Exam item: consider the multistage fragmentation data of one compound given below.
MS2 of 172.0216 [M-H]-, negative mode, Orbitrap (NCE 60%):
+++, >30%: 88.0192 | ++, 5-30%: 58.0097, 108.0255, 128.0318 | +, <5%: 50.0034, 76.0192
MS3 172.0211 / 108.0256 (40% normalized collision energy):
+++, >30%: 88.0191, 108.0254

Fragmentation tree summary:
C7H4F2NO2-, minus CHFO2 gives C6H3FN-
Write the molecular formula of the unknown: C7H5F2NO2. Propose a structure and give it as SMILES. n1cc(C(=O)O)ccc1C(F)F. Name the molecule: 6-(DIFLUOROMETHYL)NICOTINIC ACID.
